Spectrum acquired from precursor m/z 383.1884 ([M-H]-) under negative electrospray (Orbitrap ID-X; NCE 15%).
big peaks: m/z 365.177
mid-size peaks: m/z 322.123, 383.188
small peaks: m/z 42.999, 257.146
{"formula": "C19H25BN4O4", "class": "Organic acids and derivatives > Carboxylic acids and derivatives > Amino acids, peptides, and analogues", "name": "Bortezomib", "smiles": "N(C(=O)c1cnccn1)C(Cc1ccccc1)C(=O)NC(CC(C)C)B(O)O"}
